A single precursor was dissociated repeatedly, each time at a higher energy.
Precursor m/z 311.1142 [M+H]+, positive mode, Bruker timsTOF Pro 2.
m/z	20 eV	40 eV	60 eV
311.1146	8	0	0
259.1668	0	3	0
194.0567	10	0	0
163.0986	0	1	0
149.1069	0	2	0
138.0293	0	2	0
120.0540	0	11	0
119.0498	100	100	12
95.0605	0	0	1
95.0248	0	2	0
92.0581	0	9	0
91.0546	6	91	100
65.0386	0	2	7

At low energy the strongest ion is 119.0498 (C8H7O+), but at high energy 91.0546 (C7H7+) outgrows it.
FORMULA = C16H14N4O3
SMILES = Cc1ccccc1C(=O)N1CC(n2cc(C#N)c(=O)[nH]c2=O)C1
